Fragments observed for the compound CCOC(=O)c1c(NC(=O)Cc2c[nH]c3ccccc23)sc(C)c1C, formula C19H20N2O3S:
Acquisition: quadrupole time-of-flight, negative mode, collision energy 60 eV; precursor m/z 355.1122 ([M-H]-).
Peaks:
质荷比	相对强度	归属
102.036	9
118.030	15
124.022	18	C6H6NS-
125.007	13	C6H5OS-
128.050	13	C9H6N-
130.066	9	C9H8N-
136.022	4	C7H6NS-
152.018	100	C7H6NOS-
